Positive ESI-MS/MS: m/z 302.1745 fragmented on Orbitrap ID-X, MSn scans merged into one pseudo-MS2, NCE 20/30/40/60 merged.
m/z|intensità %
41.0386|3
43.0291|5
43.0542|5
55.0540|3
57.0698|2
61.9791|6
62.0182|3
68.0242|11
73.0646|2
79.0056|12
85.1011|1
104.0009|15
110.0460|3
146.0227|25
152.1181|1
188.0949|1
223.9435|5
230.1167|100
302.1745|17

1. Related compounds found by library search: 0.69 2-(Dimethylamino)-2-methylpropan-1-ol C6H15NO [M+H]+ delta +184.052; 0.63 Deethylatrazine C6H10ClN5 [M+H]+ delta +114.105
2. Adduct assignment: [M+H]+
3. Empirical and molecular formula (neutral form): C13H24ClN5O
4. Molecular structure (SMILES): CCCCCCNc1nc(Cl)nc(NC(C)(C)CO)n1
